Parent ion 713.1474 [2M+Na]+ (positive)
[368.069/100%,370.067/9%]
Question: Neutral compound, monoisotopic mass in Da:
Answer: 345.0783
Question: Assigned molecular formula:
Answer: C16H15N3O4S
Question: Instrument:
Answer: Bruker timsTOF Pro 2
Question: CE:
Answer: 20/40/60 eV combined
Question: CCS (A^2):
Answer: 245.0
